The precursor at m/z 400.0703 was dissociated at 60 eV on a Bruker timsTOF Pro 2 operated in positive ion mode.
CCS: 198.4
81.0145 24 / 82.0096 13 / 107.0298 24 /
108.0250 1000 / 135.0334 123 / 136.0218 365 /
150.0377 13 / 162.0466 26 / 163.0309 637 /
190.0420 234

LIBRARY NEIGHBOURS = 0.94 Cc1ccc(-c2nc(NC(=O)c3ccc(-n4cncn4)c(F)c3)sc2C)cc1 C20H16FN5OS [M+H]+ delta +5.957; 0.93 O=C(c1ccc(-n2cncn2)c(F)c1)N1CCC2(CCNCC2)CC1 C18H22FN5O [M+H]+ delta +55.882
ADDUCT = [M+H]+
NEUTRAL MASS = 399.0624
CANDIDATE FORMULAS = C18H14FN5OS2 (+1.6 ppm), C19H23Cl2NS2 (-4.7 ppm), C26H7F2N3 (+5.6 ppm), C8H15F5N7O2PS (-8.9 ppm); 207 CHNOPSFCl formulas within 10 ppm
FORMULA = C18H14FN5OS2
SMILES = Cc1ccc(-c2nc(NC(=O)c3ccc(-n4cncn4)c(F)c3)sc2C)s1
